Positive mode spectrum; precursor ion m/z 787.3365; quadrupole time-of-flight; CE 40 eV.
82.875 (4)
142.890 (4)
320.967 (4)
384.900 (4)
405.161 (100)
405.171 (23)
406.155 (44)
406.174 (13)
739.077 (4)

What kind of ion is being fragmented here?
[2M+Na]+
Molecule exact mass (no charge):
382.1729
Chemical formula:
C17H21F3N6O
Rings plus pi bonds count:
9
